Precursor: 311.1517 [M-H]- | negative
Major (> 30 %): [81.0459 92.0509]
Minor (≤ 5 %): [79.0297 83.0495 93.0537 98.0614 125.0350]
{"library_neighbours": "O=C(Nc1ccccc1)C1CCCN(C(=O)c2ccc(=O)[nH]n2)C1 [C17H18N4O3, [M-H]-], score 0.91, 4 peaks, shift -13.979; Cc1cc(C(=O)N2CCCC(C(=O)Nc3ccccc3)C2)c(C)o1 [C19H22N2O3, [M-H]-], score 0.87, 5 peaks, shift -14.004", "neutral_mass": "312.1586", "formula": "C17H20N4O2", "fragments": "92.0509 C6H6N-, 81.0459 C4H5N2-", "smiles": "Cn1cc(C(=O)N2CCCC(C(=O)Nc3ccccc3)C2)cn1", "instrument": "Bruker timsTOF Pro 2", "collision_energy": "60 eV", "ccs": "174.9"}
